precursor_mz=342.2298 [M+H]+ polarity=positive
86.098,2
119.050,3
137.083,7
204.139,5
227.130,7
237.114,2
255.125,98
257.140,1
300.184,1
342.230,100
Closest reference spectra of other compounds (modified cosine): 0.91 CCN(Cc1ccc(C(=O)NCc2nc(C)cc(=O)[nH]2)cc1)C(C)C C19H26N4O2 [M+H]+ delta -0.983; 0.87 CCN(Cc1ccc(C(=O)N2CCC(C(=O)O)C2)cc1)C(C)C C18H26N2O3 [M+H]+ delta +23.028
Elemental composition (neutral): C19H27N5O
Fragmentation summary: 255.125 C14H15N4O+, 227.130 C13H15N4+, 137.083 C6H9N4+
Putative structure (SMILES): CCN(Cc1ccc(C(=O)N2CCC(c3nnc[nH]3)C2)cc1)C(C)C
What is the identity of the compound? ethyl(propan-2-yl)({4-[3-(4H-1,2,4-triazol-3-yl)pyrrolidine-1-carbonyl]phenyl}methyl)amine
MS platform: Bruker timsTOF Pro 2
Energy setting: 20 eV
CCS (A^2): 196.0
